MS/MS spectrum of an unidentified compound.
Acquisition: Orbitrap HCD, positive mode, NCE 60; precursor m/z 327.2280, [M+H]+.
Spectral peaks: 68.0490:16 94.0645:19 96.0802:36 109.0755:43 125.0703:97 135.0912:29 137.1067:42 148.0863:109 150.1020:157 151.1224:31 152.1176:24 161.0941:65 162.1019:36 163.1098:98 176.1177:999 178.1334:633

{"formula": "C18H26N6", "smiles": "CCc1c(C)nc(C)nc1N1CCN(c2nc(C)cc(C)n2)CC1"}
